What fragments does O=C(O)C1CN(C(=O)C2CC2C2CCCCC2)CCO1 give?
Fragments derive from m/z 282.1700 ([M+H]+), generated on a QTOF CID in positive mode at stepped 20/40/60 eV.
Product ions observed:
ABUNDANT: m/z 91.055 [C7H7+], 107.087 [C8H11+], 132.065 [C5H10NO3+], 133.100 [C10H13+], 140.070 [C7H10NO2+], 151.112 [C10H15O+], 282.167 [C15H24NO4+]
LESS ABUNDANT: m/z 79.054 [C6H7+], 85.065, 86.060 [C4H8NO+], 95.085 [C7H11+], 97.066 [C6H9O+]
CCS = 240.8
